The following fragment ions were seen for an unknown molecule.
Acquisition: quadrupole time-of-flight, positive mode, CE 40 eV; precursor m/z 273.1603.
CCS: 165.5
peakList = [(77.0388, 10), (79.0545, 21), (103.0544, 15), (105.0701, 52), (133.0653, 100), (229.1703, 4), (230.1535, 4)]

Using [M+H-NH3]+, the arithmetic 273.1603 + 16.0193 gives 289.1796 Da for M.
9 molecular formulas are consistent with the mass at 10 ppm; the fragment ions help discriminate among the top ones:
C16H23N3O2 +1.9 ppm, 98%
C11H24ClN7 +4.8 ppm, 89%
C9H20FN9O +7.2 ppm, 97%
Tie-break: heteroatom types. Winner C16H23N3O2 (+1.9 ppm, RDBE 7); runner-up C9H20FN9O needs more element kinds.
Interpreting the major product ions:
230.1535 C15H20NO+, loss of isocyanic acid (CHNO)
229.1703 C15H21N2+, loss of CO2
133.0653 C9H9O+, loss of C7H12N2O
105.0701 C8H9+, loss of C8H12N2O2
103.0544 C8H7+, loss of C8H14N2O2
79.0545 C6H7+, loss of C10H14N2O2
77.0388 C6H5+, loss of C10H16N2O2; phenyl
Taken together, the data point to CCc1ccc(C(=O)N2CCCCC2CNC(N)=O)cc1 (C16H23N3O2).
